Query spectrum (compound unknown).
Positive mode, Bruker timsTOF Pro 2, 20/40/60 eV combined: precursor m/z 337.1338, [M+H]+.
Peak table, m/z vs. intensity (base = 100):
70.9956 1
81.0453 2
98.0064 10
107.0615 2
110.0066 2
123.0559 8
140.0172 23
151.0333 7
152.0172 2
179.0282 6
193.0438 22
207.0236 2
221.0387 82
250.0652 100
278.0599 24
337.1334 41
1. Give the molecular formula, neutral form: C15H20N4O3S
2. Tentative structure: s1c(-c2c(C)noc2C)nc(C)c1C(=O)NCC(=O)N(C)CC
